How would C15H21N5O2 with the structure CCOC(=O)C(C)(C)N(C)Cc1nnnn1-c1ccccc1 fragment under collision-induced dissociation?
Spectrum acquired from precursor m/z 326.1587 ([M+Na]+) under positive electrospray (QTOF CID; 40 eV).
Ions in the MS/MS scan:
72.081 3
84.082 11
86.097 8
87.044 6
87.081 14
100.113 6
102.091 3
109.047 3
130.124 100
131.061 3
158.118 24
Ion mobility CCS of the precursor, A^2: 179.9
